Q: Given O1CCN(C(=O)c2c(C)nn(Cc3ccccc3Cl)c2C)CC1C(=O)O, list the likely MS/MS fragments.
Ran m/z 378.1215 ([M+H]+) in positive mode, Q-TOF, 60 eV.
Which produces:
mz,intensity,formula
89.0393,15,C7H5+
90.0470,7,C7H6+
99.0009,13,
123.0558,5,C6H7N2O+
125.0160,100,C7H6Cl+
